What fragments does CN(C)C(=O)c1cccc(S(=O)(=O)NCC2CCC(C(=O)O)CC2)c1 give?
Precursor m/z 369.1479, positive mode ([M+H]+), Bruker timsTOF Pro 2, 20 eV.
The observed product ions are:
95.086 2 C7H11+
122.097 6 C8H12N+
229.065 12
230.049 29
241.065 13 C10H13N2O3S+
323.143 80 C16H23N2O3S+
351.139 100 C17H23N2O4S+
369.148 4 C17H25N2O5S+
Collision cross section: 180.2
